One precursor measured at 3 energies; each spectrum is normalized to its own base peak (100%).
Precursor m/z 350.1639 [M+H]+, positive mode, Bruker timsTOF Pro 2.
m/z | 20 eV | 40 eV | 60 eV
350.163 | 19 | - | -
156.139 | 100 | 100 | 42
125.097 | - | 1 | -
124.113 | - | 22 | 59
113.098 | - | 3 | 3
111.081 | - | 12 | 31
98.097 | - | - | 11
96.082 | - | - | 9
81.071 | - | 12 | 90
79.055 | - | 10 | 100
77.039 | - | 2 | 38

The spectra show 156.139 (C9H18NO+) as the strongest signal at low energy, with 79.055 (C6H7+) taking its place at high energy.
Q: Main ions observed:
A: 156.139 C9H18NO+, 124.113 C8H14N+, 111.081 C7H11O+, 98.097 C6H12N+, 81.071 C6H9+, 79.055 C6H7+, 77.039 C6H5+
Q: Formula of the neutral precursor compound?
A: C18H24ClN3O2
Q: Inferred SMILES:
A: COCC1CCCCN(CCc2nc(-c3cccc(Cl)c3)no2)C1
